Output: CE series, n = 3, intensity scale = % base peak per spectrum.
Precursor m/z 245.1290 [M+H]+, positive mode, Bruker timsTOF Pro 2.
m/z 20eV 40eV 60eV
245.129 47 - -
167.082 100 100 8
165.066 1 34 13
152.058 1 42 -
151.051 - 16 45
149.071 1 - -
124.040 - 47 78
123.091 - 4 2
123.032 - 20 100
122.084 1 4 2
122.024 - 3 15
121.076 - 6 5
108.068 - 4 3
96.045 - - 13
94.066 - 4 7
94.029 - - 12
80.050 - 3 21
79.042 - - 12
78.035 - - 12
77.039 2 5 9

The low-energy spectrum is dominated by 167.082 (C8H11N2O2+), the high-energy spectrum by 123.032 (C6H5NO2+).
FRAGMENTS: 167.082 C8H11N2O2+, 165.066 C8H9N2O2+, 152.058 C7H8N2O2+, 151.051 C7H7N2O2+, 124.040 C6H6NO2+, 123.032 C6H5NO2+, 122.024 C6H4NO2+, 96.045 C5H6NO+
FORMULA: C14H16N2O2
SMILES: C#CC(OC(=O)c1ccnc(N(C)C)c1)C1CC1
